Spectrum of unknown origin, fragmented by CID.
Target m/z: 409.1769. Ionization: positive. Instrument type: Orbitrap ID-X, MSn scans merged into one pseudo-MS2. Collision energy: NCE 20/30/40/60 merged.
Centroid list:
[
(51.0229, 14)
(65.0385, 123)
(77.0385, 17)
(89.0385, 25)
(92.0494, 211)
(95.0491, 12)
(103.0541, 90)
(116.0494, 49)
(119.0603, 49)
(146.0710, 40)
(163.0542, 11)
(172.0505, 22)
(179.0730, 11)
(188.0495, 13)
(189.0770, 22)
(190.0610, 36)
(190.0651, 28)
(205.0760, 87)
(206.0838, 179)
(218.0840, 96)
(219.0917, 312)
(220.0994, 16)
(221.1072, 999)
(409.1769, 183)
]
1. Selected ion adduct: [M+H]+
2. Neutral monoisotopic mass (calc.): 408.1699
3. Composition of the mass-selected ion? C24H21N6O+
4. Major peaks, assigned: 221.1072 C15H13N2+, 219.0917 C15H11N2+, 218.0840 C15H10N2+, 119.0603 C7H7N2+, 103.0541 C8H7+
5. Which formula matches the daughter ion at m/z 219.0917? C15H11N2+
6. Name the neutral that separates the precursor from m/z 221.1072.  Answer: C9H8N4O
7. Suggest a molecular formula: C24H20N6O
8. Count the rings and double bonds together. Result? 18
9. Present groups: amide, benzene ring, pyridine, imidazole, pyrazole
10. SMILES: O=C(NC(Cc1ccccc1)c1nc2ccccc2[nH]1)c1cc(-c2ccccn2)n[nH]1
